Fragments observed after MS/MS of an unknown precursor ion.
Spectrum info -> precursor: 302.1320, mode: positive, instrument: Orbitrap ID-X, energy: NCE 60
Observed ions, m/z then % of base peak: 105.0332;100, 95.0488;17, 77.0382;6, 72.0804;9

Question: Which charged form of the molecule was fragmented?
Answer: [M+H]+
Question: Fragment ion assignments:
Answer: 105.0332 C7H5O+; 77.0382 C6H5+; 72.0804 C4H10N+
Question: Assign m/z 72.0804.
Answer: C4H10N+
Question: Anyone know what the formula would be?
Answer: C16H19N3OS
Question: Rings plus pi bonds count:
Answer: 9
Question: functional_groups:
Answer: amide; tertiary amine; benzene ring; pyrrolidine; thiazole
Question: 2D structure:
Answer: Cc1nc(NC(=O)c2ccccc2)sc1CN1CCCC1
